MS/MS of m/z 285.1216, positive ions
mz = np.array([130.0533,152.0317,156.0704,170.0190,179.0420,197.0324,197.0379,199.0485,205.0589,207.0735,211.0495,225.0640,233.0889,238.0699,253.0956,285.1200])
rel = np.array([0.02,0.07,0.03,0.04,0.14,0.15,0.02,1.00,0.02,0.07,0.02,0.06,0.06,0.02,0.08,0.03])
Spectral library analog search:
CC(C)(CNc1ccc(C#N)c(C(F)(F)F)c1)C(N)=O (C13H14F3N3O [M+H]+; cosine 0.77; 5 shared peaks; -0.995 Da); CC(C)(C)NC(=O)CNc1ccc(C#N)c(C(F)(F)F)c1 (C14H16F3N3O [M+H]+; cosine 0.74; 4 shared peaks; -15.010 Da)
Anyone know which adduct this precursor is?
[M+H]+
Formula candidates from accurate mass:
C14H15F3N2O (+2.4 ppm), C8H17FN4O6 (+3.9 ppm), C8H20N4O5S (-3.9 ppm), C9H22ClN4O2P (-9.0 ppm); 32 CHNOPSFCl formulas within 10 ppm
Molecular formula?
C14H15F3N2O
Write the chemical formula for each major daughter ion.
253.0956 C13H12F3N2+; 233.0889 C13H11F2N2+; 199.0485 C9H6F3N2+; 197.0324 C9H4F3N2+; 179.0420 C9H5F2N2+
Losses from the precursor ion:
CH4O (methanol) to 253.0956
Structure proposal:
N1(c2ccc(C#N)c(C(F)(F)F)c2)CCC(OC)CC1
Instrument:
Bruker timsTOF Pro 2
CE:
40 eV
CCS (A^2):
164.2
